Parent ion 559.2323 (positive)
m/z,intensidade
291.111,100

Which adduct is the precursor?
[2M+Na]+
Write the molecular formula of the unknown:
C16H16N2O2
Product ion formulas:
291.111 C16H16N2NaO2+
Which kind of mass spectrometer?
Bruker timsTOF Pro 2
Which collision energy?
40 eV
Collision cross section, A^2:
234.9
